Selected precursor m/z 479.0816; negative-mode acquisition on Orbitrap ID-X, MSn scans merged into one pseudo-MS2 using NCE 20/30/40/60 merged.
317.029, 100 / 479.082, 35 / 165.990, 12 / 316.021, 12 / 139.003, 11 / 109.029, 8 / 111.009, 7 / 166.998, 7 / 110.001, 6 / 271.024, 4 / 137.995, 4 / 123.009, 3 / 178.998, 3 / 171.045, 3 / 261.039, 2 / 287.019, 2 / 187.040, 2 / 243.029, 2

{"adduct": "[M-H]-", "candidate_formulas": "C20H23F3O6S2 (+0.1 ppm), C12H17ClF4N8O6 (-1.4 ppm), C21H20O13 (-3.2 ppm), C26H13FN4O5 (+3.9 ppm); 238 CHNOPSFCl formulas within 5 ppm", "formula": "C21H20O13", "fragments": "317.029 C15H9O8-, 316.021 C15H8O8-, 271.024 C14H7O6-, 123.009 C6H3O3-, 111.009 C5H3O3-, 110.001 C5H2O3-, 109.029 C6H5O2-", "class": "Flavonoids / Flavonoid glycosides", "np_class": "Shikimates and Phenylpropanoids > Flavonoids > Flavonols", "smiles": "Oc1c(O)c(OC2OC(CO)C(O)C(O)C2O)cc2oc(-c3ccc(O)c(O)c3)c(O)c(=O)c12", "name": "Quercetagitrin", "main_family": "Asteraceae"}
